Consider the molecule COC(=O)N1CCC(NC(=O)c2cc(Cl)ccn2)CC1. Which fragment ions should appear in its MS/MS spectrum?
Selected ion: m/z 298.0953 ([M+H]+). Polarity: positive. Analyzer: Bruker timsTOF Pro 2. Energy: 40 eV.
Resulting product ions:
over 30%: 111.996 [C5H3ClN+] / 139.007 [C6H4ClN2+] / 139.991 [C6H3ClNO+] / 142.087 [C7H12NO2+]. 5 to 30%: 157.017 [C6H6ClN2O+] / 70.066 [C4H8N+] / 195.033 [C9H8ClN2O+] / 84.082 [C5H10N+].
